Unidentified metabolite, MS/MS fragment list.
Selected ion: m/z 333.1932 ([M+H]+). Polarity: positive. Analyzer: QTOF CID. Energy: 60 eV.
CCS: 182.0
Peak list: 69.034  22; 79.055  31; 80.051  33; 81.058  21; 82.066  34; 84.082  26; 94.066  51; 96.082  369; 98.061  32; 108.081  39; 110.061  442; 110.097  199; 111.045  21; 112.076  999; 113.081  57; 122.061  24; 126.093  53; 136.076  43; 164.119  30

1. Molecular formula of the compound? C17H24N4O3
2. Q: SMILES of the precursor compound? Cc1nc(CN2CCCC(O)(Cc3nc(C4CC4)no3)C2)oc1C
3. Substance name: 3-[(3-cyclopropyl-1,2,4-oxadiazol-5-yl)methyl]-1-[(4,5-dimethyl-1,3-oxazol-2-yl)methyl]piperidin-3-ol
